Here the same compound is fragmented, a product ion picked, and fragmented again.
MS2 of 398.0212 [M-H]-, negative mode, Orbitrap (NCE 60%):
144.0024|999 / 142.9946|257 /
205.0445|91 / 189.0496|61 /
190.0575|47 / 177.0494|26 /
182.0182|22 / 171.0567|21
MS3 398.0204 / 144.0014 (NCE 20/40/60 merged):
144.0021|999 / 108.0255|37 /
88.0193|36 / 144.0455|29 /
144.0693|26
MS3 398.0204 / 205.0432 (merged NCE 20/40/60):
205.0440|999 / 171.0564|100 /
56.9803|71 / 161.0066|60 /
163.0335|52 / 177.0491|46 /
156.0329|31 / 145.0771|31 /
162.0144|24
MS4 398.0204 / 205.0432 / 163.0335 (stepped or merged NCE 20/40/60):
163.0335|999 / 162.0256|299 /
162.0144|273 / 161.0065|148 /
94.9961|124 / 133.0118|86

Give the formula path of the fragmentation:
C16H14ClFN3O2S2-, minus C10H10N2O2S2 gives C6H4ClFN-
formula	C16H15ClFN3O2S2
smiles	Cc1cc(-c2c(C)sc(C)c2S(=O)(=O)Nc2ccc(F)c(Cl)c2)n[nH]1
name	N-(3-chloro-4-fluorophenyl)-2,5-dimethyl-4-(3-methyl-1H-pyrazol-5-yl)thiophene-3-sulfonamide
